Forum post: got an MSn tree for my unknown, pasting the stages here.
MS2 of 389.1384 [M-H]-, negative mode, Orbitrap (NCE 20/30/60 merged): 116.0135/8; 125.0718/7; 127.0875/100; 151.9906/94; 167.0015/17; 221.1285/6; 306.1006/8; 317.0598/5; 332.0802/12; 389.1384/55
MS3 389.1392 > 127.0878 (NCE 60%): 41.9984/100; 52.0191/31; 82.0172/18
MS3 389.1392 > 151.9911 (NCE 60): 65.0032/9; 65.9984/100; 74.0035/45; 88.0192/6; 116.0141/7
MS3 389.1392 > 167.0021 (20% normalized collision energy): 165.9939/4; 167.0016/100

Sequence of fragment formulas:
C19H22ClN4O3- -(C13H11ClN2O2)-> C6H11N2O-
C19H22ClN4O3- -(C12H19N3O2)-> C7H3ClNO-
C19H22ClN4O3- -(C12H18N2O2)-> C7H4ClN2O-
formula: C19H23ClN4O3
smiles: CN(CC(=O)NC1CC1)C(=O)C1CCN(c2noc3ccc(Cl)cc23)CC1
